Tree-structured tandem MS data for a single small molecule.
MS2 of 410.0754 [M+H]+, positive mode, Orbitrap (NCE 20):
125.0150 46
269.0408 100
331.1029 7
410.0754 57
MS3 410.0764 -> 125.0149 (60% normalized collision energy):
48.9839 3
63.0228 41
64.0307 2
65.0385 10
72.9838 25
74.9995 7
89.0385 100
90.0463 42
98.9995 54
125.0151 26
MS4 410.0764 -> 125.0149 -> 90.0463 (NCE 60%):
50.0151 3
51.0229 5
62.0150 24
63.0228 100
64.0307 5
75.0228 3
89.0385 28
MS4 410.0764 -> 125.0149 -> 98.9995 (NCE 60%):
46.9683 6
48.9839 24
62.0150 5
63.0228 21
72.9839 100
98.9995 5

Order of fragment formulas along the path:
C18H21ClN3O2S2+ -(C11H15N3O2S2)-> C7H6Cl+ -(Cl)-> C7H6+
C18H21ClN3O2S2+ -(C11H15N3O2S2)-> C7H6Cl+ -(C2H2)-> C5H4Cl+
Question: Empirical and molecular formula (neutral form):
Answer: C18H20ClN3O2S2
Question: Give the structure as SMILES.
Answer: Cc1[nH]nc(-c2c(C)sc(C)c2S(=O)(=O)NCc2ccc(Cl)cc2)c1C
Question: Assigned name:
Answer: N-[(4-CHLOROPHENYL)METHYL]-4-(3,4-DIMETHYL-1H-PYRAZOL-5-YL)-2,5-DIMETHYLTHIOPHENE-3-SULFONAMIDE
